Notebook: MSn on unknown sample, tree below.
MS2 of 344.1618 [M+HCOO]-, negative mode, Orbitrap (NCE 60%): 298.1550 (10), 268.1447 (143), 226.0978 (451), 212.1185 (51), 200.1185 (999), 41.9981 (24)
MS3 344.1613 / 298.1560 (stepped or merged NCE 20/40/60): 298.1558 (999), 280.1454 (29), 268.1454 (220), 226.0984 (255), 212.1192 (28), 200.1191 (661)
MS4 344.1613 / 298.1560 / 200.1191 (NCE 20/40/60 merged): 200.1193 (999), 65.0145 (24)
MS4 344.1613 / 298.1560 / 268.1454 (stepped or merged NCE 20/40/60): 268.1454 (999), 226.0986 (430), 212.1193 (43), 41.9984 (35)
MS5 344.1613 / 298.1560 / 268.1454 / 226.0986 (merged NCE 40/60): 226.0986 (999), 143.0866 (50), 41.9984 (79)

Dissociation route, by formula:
C18H22N3O4-, minus CH2O2 gives C17H20N3O2-, minus C5H6O2 gives C12H14N3-
C18H22N3O4-, minus CH2O2 gives C17H20N3O2-, minus CH2O gives C16H18N3O-, minus C3H6 gives C13H12N3O-
{"formula": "C17H21N3O2", "name": "N-[3-(2,4,5-trimethylphenyl)-1H-pyrazol-5-yl]oxolane-3-carboxamide", "smiles": "N(C(=O)C1CCOC1)c1cc(-c2cc(C)c(C)cc2C)[nH]n1"}
